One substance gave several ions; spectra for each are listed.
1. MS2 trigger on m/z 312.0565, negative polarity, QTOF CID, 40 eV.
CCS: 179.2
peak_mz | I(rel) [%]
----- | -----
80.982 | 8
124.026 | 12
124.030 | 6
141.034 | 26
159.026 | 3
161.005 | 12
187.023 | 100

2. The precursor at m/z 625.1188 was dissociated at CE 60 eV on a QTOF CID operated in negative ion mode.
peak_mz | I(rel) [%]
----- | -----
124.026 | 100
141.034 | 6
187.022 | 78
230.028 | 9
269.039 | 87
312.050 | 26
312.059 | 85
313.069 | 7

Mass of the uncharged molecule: 313.0638 from 312.0565 as [M-H]-; 313.0630 from 625.1188 as [2M-H]-.
1. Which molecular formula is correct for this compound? C14H11N5O2S
2. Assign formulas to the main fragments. from the [M-H]- precursor, 187.023 C11H7OS-, 124.026 C3H2N5O-, 80.982 C4HS-
3. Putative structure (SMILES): c1(C(=O)NCc2nnn[nH]2)cc2c(s1)-c1ccccc1OC2
